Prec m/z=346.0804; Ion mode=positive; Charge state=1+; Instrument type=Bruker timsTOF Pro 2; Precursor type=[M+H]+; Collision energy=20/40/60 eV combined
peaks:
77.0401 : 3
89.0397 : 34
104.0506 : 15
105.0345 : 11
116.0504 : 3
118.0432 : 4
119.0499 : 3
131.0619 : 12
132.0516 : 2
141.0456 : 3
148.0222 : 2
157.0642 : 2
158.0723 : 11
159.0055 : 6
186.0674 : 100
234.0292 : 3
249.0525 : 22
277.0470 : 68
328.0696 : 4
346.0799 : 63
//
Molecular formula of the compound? C15H15N5OS2
What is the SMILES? CSc1sc(NC(=O)c2ccc(Cn3cncn3)cc2)nc1C
